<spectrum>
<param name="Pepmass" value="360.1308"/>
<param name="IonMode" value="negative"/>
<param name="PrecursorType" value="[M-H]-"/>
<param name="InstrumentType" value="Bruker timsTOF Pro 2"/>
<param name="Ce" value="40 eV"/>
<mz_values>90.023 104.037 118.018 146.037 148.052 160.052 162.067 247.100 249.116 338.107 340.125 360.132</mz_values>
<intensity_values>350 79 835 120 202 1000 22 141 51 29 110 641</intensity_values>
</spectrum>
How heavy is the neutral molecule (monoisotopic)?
361.1373
For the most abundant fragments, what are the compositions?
340.125 C17H18N5OS-, 249.116 C12H14FN4O-, 247.100 C12H12FN4O-, 160.052 C8H6N3O-, 148.052 C7H6N3O-, 146.037 C7H4N3O-
Characteristic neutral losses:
FH (hydrogen fluoride) to 340.125
Formula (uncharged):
C17H20FN5OS
Structure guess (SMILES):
Cc1nc(CN2CC(F)CC2CN(C)C(=O)c2c[nH]c(C#N)c2)cs1
